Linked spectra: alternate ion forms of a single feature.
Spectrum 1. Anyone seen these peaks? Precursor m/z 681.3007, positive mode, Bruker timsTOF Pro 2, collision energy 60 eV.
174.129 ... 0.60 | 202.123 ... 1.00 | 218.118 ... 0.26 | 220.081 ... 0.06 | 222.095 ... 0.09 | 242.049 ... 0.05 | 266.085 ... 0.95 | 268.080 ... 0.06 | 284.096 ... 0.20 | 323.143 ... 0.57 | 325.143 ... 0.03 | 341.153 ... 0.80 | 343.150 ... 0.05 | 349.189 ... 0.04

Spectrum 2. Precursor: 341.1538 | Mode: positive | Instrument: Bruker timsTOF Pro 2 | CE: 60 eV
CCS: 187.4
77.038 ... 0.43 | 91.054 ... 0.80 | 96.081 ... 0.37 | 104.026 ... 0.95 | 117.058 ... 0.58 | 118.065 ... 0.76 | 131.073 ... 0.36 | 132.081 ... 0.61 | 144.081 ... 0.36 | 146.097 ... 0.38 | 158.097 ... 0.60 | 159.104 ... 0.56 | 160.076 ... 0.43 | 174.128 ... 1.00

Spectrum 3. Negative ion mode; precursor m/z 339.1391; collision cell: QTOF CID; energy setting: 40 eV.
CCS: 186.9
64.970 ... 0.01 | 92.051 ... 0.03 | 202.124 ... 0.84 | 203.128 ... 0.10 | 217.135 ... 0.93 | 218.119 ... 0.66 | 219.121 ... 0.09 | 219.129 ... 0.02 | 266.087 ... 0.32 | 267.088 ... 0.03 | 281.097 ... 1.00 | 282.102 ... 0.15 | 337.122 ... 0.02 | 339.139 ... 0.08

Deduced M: 340.1467 from 681.3007 as [2M+H]+, 340.1465 from 341.1538 as [M+H]+, 340.1464 from 339.1391 as [M-H]-.
1. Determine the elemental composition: C16H24N2O4S
2. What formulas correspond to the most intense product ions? from the [M-H]- precursor, 281.097 C13H17N2O3S-; 266.087 C13H16NO3S-; 202.124 C13H16NO-
3. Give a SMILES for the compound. CC(O)CNS(=O)(=O)c1ccc(C(=O)N2CCCCCC2)cc1
